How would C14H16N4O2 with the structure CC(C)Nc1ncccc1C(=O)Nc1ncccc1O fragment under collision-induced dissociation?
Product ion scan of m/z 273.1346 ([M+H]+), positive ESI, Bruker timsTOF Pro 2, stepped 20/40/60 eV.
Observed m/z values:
93.0453 : 18 (C5H5N2+)
104.0501 : 7 (C7H6N+)
111.0558 : 17 (C5H7N2O+)
121.0404 : 21 (C6H5N2O+)
145.0767 : 91 (C9H9N2+)
163.0875 : 100 (C9H11N2O+)
273.1355 : 32 (C14H17N4O2+)
Ion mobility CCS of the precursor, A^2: 164.4
